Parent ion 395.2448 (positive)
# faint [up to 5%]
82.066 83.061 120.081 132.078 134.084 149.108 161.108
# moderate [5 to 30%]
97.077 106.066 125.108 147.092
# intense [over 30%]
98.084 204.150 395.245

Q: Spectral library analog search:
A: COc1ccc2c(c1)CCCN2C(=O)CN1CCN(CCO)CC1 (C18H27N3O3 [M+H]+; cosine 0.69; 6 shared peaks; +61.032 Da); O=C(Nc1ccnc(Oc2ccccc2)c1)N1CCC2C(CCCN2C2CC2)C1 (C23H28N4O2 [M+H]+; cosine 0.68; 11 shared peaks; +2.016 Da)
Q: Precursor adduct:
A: [M+H]+
Q: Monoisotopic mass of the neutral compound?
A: 394.2369
Q: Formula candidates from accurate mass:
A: C20H39FO2S2 (-0.1 ppm), C23H30N4O2 (+1.6 ppm), C17H32F2N4O4 (-4.2 ppm), C23H35FO2S (+8.5 ppm); 45 CHNOPSFCl formulas within 10 ppm
Q: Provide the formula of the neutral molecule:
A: C23H30N4O2
Q: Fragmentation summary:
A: 204.150 C12H18N3+; 106.066 C7H8N+; 98.084 C5H10N2+
Q: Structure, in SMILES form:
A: COc1ccc2c(c1)CCCN2C(=O)CN1CCN(C(C)c2ccccn2)CC1
Q: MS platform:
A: Bruker timsTOF Pro 2
Q: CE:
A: stepped 20/40/60 eV
Q: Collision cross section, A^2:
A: 202.2
